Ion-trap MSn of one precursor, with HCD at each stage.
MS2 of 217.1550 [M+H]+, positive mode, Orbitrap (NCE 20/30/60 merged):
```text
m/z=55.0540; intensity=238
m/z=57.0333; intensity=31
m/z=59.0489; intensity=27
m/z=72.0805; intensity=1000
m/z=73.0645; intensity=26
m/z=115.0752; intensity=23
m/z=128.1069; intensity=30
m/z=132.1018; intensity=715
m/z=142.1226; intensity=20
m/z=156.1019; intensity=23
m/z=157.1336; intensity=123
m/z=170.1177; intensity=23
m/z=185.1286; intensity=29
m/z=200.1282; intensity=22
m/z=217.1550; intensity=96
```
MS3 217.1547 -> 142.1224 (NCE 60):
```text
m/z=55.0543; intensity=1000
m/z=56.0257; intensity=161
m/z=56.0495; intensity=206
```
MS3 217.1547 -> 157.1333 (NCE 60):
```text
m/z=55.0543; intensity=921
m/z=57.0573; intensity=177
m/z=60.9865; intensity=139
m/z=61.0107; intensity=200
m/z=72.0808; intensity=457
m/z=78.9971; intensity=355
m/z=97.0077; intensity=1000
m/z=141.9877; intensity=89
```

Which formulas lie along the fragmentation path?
C10H21N2O3+ -(C2H5NO2)-> C8H16NO+
C10H21N2O3+ -(C2H4O2)-> C8H17N2O+
Question: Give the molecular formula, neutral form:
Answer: C10H20N2O3
Question: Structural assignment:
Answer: COC(=O)C(NC(=O)C(C)CN)C(C)C
